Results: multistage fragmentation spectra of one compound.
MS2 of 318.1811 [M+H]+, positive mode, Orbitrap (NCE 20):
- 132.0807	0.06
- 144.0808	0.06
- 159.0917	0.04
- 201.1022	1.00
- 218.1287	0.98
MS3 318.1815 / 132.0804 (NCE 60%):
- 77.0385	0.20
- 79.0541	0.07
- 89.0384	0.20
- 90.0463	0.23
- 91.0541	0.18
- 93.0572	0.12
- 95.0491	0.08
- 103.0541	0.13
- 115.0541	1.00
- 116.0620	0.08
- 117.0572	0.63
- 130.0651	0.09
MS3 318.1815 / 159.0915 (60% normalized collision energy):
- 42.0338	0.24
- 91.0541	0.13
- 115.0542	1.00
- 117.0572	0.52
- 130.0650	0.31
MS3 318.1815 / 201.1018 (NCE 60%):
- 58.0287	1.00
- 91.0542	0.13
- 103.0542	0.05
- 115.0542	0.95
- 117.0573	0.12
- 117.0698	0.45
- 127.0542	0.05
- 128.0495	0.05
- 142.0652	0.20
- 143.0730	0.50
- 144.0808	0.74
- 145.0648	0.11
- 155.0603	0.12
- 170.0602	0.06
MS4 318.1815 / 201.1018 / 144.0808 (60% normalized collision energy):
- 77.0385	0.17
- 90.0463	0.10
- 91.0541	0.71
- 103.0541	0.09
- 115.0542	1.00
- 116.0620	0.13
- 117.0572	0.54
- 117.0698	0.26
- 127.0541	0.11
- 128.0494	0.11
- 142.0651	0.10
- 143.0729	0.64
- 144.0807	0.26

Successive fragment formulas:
C17H24N3O3+, minus C8H14N2O3 gives C9H10N+
C17H24N3O3+, minus C7H13NO3 gives C10H11N2+
C17H24N3O3+, minus C5H11NO2 gives C12H13N2O+, minus C2H3NO gives C10H10N+
Q: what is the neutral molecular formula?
C17H23N3O3
What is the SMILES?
c1cccc2c(CC(NC(=O)OC(C)(C)C)C(=O)NC)c[nH]c12
